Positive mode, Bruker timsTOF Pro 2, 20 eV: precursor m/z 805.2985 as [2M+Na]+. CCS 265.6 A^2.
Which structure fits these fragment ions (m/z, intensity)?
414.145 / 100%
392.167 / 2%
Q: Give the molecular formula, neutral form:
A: C19H22FN3O5
